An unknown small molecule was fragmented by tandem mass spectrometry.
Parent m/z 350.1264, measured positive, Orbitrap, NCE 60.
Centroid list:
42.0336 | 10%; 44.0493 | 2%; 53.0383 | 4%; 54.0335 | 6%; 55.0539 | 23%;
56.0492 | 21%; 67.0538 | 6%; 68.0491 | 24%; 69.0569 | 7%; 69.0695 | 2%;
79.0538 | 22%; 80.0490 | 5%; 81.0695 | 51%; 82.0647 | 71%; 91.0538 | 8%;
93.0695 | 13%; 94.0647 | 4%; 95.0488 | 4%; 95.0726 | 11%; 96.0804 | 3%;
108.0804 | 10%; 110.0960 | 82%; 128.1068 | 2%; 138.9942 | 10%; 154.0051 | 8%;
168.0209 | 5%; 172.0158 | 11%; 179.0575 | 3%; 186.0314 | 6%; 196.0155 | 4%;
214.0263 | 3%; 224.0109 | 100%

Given [M+H]+, one obtains M = 350.1264 - 1.0073 = 349.1191 Da.
Elemental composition C17H20ClN3O3 (-0.6 ppm, RDBE 9), picked from 34 formulas within 5 ppm.
My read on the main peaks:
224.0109 C10H7ClNO3+, loss of C7H14N2
110.0960 C7H12N+, loss of C10H9ClN2O3
82.0647 C5H8N+, loss of C12H13ClN2O3
81.0695 C6H9+, loss of C11H12ClN3O3
79.0538 C6H7+, loss of C11H14ClN3O3
68.0491 C4H6N+, loss of C13H15ClN2O3
55.0539 C4H7+, loss of C13H14ClN3O3
Annotation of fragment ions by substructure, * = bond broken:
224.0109 *C(=O)c1cc(Cl)cc2c1OCC(=O)N2C
110.0960 *C1CN2CCC1CC2
82.0647 *C1CCN(*)CC1
Everything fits Azasetron, C17H20ClN3O3, SMILES CN1C(=O)COc2c(C(=O)NC3CN4CCC3CC4)cc(Cl)cc21.
Chemical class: Benzoxazines / Benzoxazinones
